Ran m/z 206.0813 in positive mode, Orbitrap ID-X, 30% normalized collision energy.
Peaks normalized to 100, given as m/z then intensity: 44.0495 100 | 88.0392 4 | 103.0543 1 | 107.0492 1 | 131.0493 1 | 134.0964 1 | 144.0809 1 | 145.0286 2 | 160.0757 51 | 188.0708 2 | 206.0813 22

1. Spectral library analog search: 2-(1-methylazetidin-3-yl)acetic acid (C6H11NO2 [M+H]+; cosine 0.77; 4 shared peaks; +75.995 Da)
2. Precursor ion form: [M+H]+
3. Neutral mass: 205.0739
4. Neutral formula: C11H11NO3
5. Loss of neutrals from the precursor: CH2O2 (formic acid (or H2O + CO)) to 160.0757
6. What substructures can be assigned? carboxylic acid, lactam, benzene ring
7. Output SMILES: CN1CC(C(=O)O)c2ccccc2C1=O
